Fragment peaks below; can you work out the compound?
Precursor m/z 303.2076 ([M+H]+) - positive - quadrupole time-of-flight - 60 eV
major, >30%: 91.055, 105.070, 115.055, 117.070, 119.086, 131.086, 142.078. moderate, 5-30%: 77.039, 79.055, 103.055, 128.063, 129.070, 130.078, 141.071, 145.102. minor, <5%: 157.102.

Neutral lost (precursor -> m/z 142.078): C7H17N2O2. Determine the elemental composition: C18H26N2O2. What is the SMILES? Cc1ccccc1C1(C(=O)NCC2CC(N)C2)CCOCC1. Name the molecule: N-[(3-aminocyclobutyl)methyl]-4-(2-methylphenyl)oxane-4-carboxamide.
